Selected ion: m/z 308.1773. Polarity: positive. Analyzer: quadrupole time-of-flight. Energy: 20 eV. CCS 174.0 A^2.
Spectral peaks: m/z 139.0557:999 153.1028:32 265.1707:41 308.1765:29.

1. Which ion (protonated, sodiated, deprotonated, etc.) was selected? [M+H]+
2. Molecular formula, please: C16H22FN3O2
3. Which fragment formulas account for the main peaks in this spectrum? 265.1707 C15H22FN2O+, 153.1028 C8H13N2O+, 139.0557 C8H8FO+
4. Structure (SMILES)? c1cc(OC)c(F)cc1CNC(=O)N1CC(N)C2(CCC2)C1
